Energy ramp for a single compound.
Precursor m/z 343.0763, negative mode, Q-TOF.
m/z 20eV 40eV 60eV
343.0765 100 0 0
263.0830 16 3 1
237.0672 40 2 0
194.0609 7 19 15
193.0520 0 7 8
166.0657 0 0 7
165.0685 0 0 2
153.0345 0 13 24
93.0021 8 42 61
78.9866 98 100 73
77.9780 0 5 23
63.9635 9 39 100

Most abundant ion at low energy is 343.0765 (C17H15N2O4S-); at high energy it is 63.9635 (O2S-).
Question: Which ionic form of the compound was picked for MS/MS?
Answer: [M-H]-
Question: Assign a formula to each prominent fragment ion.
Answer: 263.0830 C16H11N2O2-, 237.0672 C14H9N2O2-, 194.0609 C13H8NO-, 93.0021 C2H5O2S-, 78.9866 CH3O2S-, 77.9780 CH2O2S-, 63.9635 O2S-
Question: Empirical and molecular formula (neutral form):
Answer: C17H16N2O4S
Question: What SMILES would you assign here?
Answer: CS(=O)(=O)CCNC(=O)c1ccc2noc(-c3ccccc3)c2c1
